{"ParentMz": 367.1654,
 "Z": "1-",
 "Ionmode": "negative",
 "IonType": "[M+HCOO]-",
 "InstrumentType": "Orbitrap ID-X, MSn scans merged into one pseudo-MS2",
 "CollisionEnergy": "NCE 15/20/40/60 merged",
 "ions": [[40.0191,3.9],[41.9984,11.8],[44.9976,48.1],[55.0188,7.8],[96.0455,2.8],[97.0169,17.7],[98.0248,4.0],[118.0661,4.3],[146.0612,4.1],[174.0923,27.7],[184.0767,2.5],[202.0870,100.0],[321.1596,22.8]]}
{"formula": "C20H22N2O2", "fragments": "321.1596 C20H21N2O2-, 202.0870 C12H12NO2-, 174.0923 C11H12NO-", "diagnostic_ions": "41.9984 = cyanate", "smiles": "Cc1ccc(N2CC(C(=O)NC(C)c3ccccc3)CC2=O)cc1"}
